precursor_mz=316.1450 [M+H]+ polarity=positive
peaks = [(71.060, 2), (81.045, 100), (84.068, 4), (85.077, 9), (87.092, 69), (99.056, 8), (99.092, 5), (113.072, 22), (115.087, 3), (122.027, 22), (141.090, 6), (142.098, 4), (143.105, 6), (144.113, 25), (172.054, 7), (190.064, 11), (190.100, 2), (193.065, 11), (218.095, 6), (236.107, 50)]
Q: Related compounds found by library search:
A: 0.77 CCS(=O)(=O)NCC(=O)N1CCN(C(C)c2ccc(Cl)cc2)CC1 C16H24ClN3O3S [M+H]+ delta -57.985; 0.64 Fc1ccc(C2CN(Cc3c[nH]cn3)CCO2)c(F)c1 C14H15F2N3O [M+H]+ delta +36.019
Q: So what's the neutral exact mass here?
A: 315.1365
Q: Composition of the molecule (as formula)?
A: C12H21N5O3S
Q: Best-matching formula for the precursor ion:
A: C12H22N5O3S+
Q: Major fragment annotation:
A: 236.107 C8H18N3O3S+; 193.065 C6H13N2O3S+; 190.064 C6H12N3O2S+; 144.113 C6H14N3O+; 122.027 C3H8NO2S+; 113.072 C5H9N2O+; 87.092 C4H11N2+; 81.045 C4H5N2+
Q: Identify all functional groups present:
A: amide; tertiary amine; sulfonamide; piperazine; pyrazole
Q: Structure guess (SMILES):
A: CCS(=O)(=O)NCC(=O)N1CCN(Cc2cn[nH]c2)CC1
Q: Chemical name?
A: N-(2-oxo-2-{4-[(1H-pyrazol-4-yl)methyl]piperazin-1-yl}ethyl)ethane-1-sulfonamide
Q: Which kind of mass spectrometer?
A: Bruker timsTOF Pro 2
Q: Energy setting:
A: 40 eV
Q: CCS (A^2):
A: 167.4
